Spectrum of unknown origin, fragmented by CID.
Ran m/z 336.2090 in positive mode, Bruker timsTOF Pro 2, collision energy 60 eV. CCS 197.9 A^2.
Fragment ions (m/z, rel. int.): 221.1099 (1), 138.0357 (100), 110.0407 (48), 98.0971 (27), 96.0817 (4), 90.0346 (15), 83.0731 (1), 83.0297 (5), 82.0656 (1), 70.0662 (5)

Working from [M+H]+: M = 336.2090 - 1.0073 = 335.2017 Da.
Candidates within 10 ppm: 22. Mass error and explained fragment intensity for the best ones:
C15H27F2N3O3 -1.0 ppm, 100%
C18H26FN3O2 +2.4 ppm, 100%
C23H26FN -9.6 ppm, 99%
Fragment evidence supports C18H26FN3O2 and C15H27F2N3O3 equally; accepted formula C18H26FN3O2 at +2.4 ppm with RDBE 7.
What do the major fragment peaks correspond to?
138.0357 C7H5FNO+, loss of C11H22N2O
110.0407 C6H5FN+, loss of C12H22N2O2
98.0971 C6H12N+, loss of C12H15FN2O2
96.0817 C6H10N+, loss of C12H17FN2O2
70.0662 C4H8N+, loss of C14H19FN2O2
Interpreted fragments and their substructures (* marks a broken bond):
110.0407 *Nc1ccc(*)cc1F
98.0971 *C1CCCN(C)C1
96.0817 *C1CCCN(C)C1
The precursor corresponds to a C18H26FN3O2 species with structure CC(C)CC(=O)Nc1ccc(C(=O)NC2CCCN(C)C2)cc1F.
